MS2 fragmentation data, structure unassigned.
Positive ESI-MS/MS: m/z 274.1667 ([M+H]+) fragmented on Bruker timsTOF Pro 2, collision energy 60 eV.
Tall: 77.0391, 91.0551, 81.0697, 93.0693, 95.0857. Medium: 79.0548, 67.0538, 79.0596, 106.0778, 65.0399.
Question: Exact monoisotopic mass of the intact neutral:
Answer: 273.1590
Question: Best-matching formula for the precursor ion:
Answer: C14H20N5O+
Question: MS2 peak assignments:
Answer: 95.0857 C7H11+; 93.0693 C7H9+; 91.0551 C7H7+; 81.0697 C6H9+; 77.0391 C6H5+
Question: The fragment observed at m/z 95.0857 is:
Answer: C7H11+
Question: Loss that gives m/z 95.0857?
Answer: C7H9N5O
Question: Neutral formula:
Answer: C14H19N5O
Question: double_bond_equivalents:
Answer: 8
Question: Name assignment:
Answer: 2-(3-cyano-1H-1,2,4-triazol-1-yl)-N-[(1R,2S)-2-cyclohexylcyclopropyl]acetamide
Question: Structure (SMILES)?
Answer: N#Cc1ncn(CC(=O)NC2CC2C2CCCCC2)n1
